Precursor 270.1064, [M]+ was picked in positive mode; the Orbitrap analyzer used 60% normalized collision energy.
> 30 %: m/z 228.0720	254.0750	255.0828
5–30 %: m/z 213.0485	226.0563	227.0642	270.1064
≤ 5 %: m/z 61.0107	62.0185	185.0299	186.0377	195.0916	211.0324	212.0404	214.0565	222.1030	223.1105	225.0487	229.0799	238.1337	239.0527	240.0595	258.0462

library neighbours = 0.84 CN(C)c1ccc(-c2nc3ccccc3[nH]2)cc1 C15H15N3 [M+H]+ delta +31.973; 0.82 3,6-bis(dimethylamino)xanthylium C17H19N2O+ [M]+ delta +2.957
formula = C15H16N3S+
fragments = 255.0828 C14H13N3S+, 254.0750 C14H12N3S+, 228.0720 C13H12N2S+, 227.0642 C13H11N2S+, 226.0563 C13H10N2S+
smiles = CNc1ccc2nc3ccc(=[N+](C)C)cc-3sc2c1
